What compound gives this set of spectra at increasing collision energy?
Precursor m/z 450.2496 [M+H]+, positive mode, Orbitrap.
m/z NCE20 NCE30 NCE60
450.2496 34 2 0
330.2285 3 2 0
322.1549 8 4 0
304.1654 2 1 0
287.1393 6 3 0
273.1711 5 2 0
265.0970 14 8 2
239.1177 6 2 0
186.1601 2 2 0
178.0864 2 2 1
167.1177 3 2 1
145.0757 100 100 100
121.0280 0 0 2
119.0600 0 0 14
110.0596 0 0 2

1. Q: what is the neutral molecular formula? C25H31N5O3
2. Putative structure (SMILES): Cc1ccc2nc(COc3ccccc3C(=O)NCCCN3CCCC(C(N)=O)C3)cn2c1
